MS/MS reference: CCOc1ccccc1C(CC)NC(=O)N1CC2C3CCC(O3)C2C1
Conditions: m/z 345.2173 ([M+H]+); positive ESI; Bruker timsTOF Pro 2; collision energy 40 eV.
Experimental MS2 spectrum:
mz = [79.0543,91.0544,95.0857,107.0494,122.0967,134.0730,135.0809,140.1074,163.1124,166.0871];
RelativeIntensity = [10,18,12,100,8,5,94,33,26,33];
label = ["C6H7+","C7H7+","C7H11+","C7H7O+","C8H12N+","C9H10O+","C9H11O+","C8H14NO+","C11H15O+","C9H12NO2+"]
